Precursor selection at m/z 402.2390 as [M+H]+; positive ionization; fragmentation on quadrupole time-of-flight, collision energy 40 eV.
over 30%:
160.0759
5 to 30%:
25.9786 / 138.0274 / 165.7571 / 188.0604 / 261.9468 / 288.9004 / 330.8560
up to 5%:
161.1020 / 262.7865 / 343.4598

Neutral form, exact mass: 401.2315. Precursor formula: C22H32N3O4+. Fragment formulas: 160.0759 C10H10NO+. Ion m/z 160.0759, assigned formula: C10H10NO+. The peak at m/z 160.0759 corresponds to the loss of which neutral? C12H22N2O3. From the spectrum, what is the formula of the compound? C22H31N3O4. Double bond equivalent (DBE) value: 9. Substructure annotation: amide; methoxy; carbamate; benzene ring; indole; piperidine. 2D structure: COc1ccc2c(ccn2CC(=O)N2CCC(NC(=O)OC(C)(C)C)CC2C)c1. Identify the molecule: tert-butyl N-{1-[2-(5-methoxy-1H-indol-1-yl)acetyl]-2-methylpiperidin-4-yl}carbamate.
